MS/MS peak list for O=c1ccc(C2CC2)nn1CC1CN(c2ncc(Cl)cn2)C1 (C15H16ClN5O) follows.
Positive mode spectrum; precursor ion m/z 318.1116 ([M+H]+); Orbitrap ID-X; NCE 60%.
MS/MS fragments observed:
mz:189.1021 int:8 C11H13N2O+
mz:182.0479 int:39 C8H9ClN3+
mz:177.1021 int:4 C10H13N2O+
mz:149.0706 int:5 C8H9N2O+
mz:142.0163 int:100 C5H5ClN3+
mz:137.0706 int:6 C7H9N2O+
mz:131.0004 int:4
mz:121.0519 int:4
mz:115.0054 int:5 C4H4ClN2+
mz:95.0488 int:12
mz:79.0539 int:4
mz:67.0539 int:9
